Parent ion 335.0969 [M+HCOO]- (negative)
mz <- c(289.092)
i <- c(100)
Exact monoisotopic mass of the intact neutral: 290.0991
Candidate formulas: C16H16ClFN2 (+0.3 ppm), C9H10N10O2 (-0.4 ppm), C11H13F3N4O2 (-1.3 ppm), C6H14ClF3N8 (+1.7 ppm); 18 CHNOPSFCl formulas within 5 ppm
Which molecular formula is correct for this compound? C11H13F3N4O2
Which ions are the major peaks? 289.092 C11H12F3N4O2-
Give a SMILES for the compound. O=C1CCCC(C(=O)Nc2cnn(CC(F)(F)F)c2)N1
Instrument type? Orbitrap ID-X
Which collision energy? NCE 15%
